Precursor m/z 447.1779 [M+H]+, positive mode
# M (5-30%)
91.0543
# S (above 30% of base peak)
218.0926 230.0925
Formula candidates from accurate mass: C23H22N6O4 (+0.8 ppm), C16H28ClN8O3P (-1.0 ppm), C20H29ClF2N4OS (-2.8 ppm), C18H37Cl2N2O2PS (+3.5 ppm), C23H30F4S2 (-4.2 ppm); 111 CHNOPSFCl formulas within 5 ppm. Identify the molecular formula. C23H22N6O4. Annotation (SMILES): Nc1c(Cc2c(N)n(Cc3ccccc3)c(=O)[nH]c2=O)c(=O)[nH]c(=O)n1Cc1ccccc1. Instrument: Orbitrap ID-X. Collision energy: NCE 20%.
